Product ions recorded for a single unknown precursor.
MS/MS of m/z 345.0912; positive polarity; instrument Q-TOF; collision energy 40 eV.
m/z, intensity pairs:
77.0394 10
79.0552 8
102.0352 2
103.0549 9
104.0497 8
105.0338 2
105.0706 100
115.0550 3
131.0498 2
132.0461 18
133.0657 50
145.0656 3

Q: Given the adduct [M+H]+, what is the neutral mass? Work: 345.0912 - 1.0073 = 344.0839 Da.
Formula: C17H16N2O4S, +2.5 ppm, RDBE 11 (one of 103 candidates at 10 ppm).
Taking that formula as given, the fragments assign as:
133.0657 C9H9O+, loss of C8H8N2O3S
132.0461 C8H6NO+, loss of C9H11NO3S
105.0706 C8H9+, loss of C9H8N2O4S
103.0549 C8H7+, loss of C9H10N2O4S
77.0394 C6H5+, loss of C11H12N2O4S; phenyl
Parts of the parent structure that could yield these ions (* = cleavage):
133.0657 *C1COc2ccccc2C1
132.0461 *Cc1noc2ccccc12
77.0394 *c1ccccc1*
The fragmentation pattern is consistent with c1cccc2c1CC(NS(=O)(=O)Cc1noc3ccccc13)CO2, formula C17H16N2O4S.
